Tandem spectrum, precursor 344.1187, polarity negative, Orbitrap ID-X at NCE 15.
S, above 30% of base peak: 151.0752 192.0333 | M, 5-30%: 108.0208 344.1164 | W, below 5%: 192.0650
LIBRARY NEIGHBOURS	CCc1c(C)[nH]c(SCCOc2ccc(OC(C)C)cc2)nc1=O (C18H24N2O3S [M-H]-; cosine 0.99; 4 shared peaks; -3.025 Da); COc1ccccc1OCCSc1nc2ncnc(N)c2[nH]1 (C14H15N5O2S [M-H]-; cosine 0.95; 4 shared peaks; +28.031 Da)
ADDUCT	[M-H]-
CANDIDATE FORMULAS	C10H18F3N5O5 (-0.1 ppm), C16H19N5O2S (+0.1 ppm), C13H17F2N5O4 (+3.2 ppm); 31 CHNOPSFCl formulas within 5 ppm
FORMULA	C16H19N5O2S
CLASS	Imidazopyrimidines / Purines and purine derivatives
SMILES	c1(OCCSc2nc3ncnc(N)c3[nH]2)ccc(OCCC)cc1
